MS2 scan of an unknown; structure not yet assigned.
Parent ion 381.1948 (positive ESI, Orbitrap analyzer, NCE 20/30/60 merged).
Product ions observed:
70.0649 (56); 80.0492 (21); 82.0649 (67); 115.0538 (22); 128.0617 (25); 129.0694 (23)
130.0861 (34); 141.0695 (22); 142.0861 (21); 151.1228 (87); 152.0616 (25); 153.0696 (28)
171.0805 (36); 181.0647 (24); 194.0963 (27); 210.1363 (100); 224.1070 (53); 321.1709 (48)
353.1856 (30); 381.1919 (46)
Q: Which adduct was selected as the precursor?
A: [M+NH4]+
Q: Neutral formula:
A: C18H25N3O3S
Q: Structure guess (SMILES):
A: Cc1ccccc1-n1ncc(C(=O)N(C)CC(C)(C)S(C)(=O)=O)c1C
